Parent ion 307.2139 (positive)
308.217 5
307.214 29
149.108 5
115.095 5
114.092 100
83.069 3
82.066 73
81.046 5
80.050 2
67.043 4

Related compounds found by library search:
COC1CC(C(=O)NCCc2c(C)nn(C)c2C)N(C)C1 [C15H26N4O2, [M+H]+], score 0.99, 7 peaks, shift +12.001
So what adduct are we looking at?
[M+H]+
Possible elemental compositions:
C14H31N2O3P (-2.0 ppm), C16H26N4O2 (+3.4 ppm), C21H26N2 (-9.7 ppm); 12 CHNOPSFCl formulas within 10 ppm
What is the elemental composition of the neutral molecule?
C16H26N4O2
Write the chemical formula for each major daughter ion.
149.108 C9H13N2+; 114.092 C6H12NO+; 82.066 C5H8N+; 81.046 C4H5N2+; 67.043 C4H5N+
For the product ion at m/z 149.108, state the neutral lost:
C7H14N2O2
Identity:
(2S,4S)-N-[(1-cyclopentyl-1H-pyrazol-3-yl)methyl]-4-methoxy-1-methylpyrrolidine-2-carboxamide
SMILES:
COC1CC(C(=O)NCc2ccn(C3CCCC3)n2)N(C)C1
MS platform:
Bruker timsTOF Pro 2
Which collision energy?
20/40/60 eV combined
Collision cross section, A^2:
178.0
